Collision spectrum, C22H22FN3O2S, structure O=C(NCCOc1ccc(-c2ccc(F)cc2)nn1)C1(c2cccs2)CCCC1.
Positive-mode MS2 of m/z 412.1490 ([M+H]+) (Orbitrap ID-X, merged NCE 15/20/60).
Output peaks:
Big peaks at m/z 72.044,151.058,222.095.
Mid-size peaks at m/z 67.054,97.011.
Small peaks at m/z 44.050,138.091.
